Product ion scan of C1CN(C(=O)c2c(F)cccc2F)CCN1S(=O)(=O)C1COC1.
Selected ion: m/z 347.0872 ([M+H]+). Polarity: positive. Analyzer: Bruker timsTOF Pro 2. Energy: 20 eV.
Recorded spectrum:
strong (>30%): 141.0154 347.0881
medium (5-30%): 265.1157 267.1309 317.0785
weak (<5%): 210.0737 225.0832 227.1000 253.1131 283.1258
CCS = 175.0
